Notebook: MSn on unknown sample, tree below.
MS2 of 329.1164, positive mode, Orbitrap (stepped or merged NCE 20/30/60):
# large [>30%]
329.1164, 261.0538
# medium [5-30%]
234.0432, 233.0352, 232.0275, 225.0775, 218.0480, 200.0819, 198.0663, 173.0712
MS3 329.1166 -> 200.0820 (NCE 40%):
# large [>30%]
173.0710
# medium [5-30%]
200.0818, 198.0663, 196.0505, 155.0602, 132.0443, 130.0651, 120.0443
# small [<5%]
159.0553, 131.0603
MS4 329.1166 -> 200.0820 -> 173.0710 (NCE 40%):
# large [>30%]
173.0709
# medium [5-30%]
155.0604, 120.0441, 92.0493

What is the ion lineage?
C17H18ClN4O+ -(C6H8ClN)-> C11H10N3O+ -(CHN)-> C10H9N2O+
{"adduct": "[M+H]+", "formula": "C17H17ClN4O", "smiles": "CN1C(=O)c2ccccc2N(C2CCCC2)c2nc(Cl)ncc21"}
